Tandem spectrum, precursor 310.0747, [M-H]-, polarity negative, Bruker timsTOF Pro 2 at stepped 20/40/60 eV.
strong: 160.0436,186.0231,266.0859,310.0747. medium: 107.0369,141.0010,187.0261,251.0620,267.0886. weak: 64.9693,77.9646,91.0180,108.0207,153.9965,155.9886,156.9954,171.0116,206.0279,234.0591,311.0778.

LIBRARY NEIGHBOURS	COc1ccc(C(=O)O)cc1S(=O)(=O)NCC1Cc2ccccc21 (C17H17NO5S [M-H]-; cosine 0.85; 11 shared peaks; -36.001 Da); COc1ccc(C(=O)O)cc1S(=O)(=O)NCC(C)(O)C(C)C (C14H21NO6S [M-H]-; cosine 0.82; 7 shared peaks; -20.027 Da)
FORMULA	C14H17NO5S
GROUPS	carboxylic acid; methoxy; sulfonamide; benzene ring
SMILES	COc1cc(C(=O)O)ccc1S(=O)(=O)NCC=CC1CC1
